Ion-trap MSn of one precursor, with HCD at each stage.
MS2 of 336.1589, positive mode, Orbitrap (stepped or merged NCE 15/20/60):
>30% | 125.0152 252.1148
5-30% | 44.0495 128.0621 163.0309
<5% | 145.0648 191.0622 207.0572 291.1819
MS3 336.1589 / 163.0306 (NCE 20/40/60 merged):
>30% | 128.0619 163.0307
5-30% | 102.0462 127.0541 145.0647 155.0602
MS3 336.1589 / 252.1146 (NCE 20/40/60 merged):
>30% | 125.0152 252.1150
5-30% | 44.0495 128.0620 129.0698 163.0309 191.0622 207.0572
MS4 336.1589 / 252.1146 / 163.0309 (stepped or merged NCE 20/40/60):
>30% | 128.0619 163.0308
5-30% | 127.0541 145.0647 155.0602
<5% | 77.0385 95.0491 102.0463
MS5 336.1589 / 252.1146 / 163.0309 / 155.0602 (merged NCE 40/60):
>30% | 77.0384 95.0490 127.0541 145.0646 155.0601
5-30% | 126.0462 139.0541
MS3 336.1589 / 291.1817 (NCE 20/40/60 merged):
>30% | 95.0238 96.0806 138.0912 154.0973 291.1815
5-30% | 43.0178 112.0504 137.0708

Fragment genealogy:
C16H23ClN5O+, minus C6H15N5O gives C10H8Cl+
C16H23ClN5O+, minus C2H4N4 gives C14H19ClNO+, minus C4H11NO gives C10H8Cl+
In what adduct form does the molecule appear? [M+H]+. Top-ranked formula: C16H22ClN5O. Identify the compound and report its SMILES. CC(NCC1(c2ccc(Cl)cc2)CCOCC1)c1nnnn1C.
